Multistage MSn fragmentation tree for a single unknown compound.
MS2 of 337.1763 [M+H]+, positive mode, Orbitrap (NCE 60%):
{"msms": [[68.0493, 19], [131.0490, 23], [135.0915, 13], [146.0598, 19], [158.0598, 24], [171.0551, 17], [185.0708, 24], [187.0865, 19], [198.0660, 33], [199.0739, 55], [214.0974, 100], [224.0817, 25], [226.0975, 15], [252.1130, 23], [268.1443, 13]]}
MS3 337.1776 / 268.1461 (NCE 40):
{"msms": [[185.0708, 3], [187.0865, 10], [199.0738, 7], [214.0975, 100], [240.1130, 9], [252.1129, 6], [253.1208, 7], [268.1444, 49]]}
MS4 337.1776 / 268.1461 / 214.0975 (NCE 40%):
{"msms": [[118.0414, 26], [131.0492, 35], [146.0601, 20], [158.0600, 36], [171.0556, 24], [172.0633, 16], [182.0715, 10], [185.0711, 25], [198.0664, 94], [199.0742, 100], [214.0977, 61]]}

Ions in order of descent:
C18H21N6O+, minus C2H3N3 gives C16H18N3O+, minus C4H6 gives C12H12N3O+
1. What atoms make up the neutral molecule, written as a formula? C18H20N6O
2. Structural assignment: c1cnnn1C1CCN(c2ccc(-c3ccccc3OC)nn2)CC1
